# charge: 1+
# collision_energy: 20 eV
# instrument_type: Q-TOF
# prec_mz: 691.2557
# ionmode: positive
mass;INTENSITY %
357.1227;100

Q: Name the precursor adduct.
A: [2M+Na]+
Q: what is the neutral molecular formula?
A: C17H19FN2O4
